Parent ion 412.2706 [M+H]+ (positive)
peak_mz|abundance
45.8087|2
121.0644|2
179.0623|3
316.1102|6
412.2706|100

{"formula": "C23H33N5O2", "smiles": "CCCNc1cc(N2CCC(CCC(=O)NCc3ccccc3OC)CC2)ncn1", "name": "N-[(2-METHOXYPHENYL)METHYL]-3-{1-[6-(PROPYLAMINO)PYRIMIDIN-4-YL]PIPERIDIN-4-YL}PROPANAMIDE", "instrument": "Orbitrap ID-X", "collision_energy": "NCE 20%"}
